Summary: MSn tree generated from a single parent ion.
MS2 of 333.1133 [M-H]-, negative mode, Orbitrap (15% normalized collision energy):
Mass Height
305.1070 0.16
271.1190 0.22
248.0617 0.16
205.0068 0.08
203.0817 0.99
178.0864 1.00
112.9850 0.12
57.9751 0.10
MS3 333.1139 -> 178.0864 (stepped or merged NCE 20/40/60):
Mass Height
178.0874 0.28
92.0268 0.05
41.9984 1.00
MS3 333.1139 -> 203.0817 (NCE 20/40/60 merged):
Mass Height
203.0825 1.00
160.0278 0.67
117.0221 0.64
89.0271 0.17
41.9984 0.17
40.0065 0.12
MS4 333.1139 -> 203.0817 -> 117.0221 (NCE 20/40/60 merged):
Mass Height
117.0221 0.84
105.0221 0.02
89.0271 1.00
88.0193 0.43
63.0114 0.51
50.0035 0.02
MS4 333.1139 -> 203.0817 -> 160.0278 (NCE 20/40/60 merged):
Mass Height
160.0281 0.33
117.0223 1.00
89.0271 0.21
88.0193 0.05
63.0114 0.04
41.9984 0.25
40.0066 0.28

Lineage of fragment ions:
C14H17N6O2S- -(C4H5N5S)-> C10H12NO2-
From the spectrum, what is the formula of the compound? C14H18N6O2S
Elucidated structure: c1cc(C(=O)NC(=S)Nc2nnn(CC)n2)ccc1OCCC
Identify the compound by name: N-[(2-ethyl-2H-tetrazol-5-yl)carbamothioyl]-4-propoxybenzamide
